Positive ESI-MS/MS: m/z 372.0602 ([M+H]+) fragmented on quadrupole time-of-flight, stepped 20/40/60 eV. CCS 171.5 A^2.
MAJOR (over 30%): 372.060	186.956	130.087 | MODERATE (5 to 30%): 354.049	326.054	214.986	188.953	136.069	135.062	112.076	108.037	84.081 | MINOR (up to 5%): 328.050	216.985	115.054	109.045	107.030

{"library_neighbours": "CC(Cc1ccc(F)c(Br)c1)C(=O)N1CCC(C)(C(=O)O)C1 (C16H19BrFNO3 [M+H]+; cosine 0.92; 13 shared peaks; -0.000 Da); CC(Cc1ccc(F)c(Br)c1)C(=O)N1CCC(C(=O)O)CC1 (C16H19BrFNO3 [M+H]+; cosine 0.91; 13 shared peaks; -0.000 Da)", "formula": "C16H19BrFNO3", "fragments": "214.986 C9H9BrF+; 186.956 C7H5BrF+; 130.087 C6H12NO2+", "smiles": "CC(Cc1ccc(F)c(Br)c1)C(=O)N1CCCC(C(=O)O)C1"}
